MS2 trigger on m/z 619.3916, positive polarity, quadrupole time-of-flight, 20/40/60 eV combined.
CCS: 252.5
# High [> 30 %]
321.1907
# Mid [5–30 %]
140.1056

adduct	[2M+Na]+
formula	C14H26N4O3
smiles	CCN(CC(C)(C)O)C(=O)NCc1noc(C(C)(C)C)n1
